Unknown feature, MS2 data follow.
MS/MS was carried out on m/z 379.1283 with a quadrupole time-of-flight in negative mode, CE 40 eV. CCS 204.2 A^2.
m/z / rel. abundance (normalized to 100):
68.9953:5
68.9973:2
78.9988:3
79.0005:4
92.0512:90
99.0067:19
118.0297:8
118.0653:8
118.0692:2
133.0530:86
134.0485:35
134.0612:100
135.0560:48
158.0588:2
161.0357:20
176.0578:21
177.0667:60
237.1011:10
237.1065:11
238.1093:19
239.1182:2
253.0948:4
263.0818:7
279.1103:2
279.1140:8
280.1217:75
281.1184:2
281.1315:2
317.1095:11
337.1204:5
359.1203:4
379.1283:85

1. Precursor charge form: [M-H]-
2. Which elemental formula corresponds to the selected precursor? C19H18F3N2O3-
3. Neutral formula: C19H19F3N2O3
4. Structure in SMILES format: CC(=O)Nc1ccc(C(=O)NCc2ccc(COCC(F)(F)F)cc2)cc1
